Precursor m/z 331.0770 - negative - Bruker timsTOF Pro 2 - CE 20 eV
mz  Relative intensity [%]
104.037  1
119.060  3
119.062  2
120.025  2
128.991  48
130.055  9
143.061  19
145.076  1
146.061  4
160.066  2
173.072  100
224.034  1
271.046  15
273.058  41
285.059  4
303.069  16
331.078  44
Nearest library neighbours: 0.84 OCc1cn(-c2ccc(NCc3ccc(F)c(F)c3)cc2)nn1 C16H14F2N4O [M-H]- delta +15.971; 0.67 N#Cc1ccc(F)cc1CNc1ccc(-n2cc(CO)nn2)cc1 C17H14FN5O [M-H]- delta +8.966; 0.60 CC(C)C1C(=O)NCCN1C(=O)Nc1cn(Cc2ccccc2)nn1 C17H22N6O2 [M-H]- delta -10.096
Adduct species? [M-H]-
State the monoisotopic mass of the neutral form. 332.0840
Formula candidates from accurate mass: C11H11F3N6O3 (-0.6 ppm), C16H14ClFN4O (+0.8 ppm), C12H20Cl2F2N2O2 (-8.2 ppm), C16H19ClF2OS (+8.9 ppm); 89 CHNOPSFCl formulas within 10 ppm
Which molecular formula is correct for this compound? C16H14ClFN4O
Write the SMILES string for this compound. OCc1cn(-c2ccc(NCc3ccc(F)c(Cl)c3)cc2)nn1
